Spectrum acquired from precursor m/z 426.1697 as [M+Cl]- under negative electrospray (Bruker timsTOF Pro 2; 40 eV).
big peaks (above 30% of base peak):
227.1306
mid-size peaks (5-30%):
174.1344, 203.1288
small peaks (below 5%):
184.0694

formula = C22H25N5O2
groups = methoxy; urea; benzene ring; piperidine
smiles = COc1ccccc1CNC(=O)N1CCCC(c2n[nH]c(-c3ccccc3)n2)C1
name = N-[(2-methoxyphenyl)methyl]-3-(5-phenyl-1H-1,2,4-triazol-3-yl)piperidine-1-carboxamide
